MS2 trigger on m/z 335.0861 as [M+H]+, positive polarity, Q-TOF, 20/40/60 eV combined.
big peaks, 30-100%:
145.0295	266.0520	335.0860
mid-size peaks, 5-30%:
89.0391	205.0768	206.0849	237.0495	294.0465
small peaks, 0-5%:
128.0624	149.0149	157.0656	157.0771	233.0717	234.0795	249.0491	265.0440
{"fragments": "294.0465 C16H10N2O2S+, 266.0520 C15H10N2OS+, 89.0391 C7H5+", "formula": "C19H14N2O2S", "rdbe": "14", "groups": "benzene ring, imidazole, thiazole", "smiles": "C=CCOc1ccccc1C=c1sc2nc3ccccc3n2c1=O"}
